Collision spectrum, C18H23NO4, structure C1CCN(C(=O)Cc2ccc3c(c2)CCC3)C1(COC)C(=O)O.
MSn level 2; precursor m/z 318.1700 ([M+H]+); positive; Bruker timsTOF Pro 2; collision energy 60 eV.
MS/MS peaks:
82.066 43 C5H8N+
91.055 50 C7H7+
100.076 7 C5H10NO+
110.061 12 C6H8NO+
114.092 48 C6H12NO+
115.055 18 C9H7+
116.062 32 C9H8+
128.072 10 C6H10NO2+
129.071 17 C10H9+
131.086 100 C10H11+
Ion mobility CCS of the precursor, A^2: 175.1
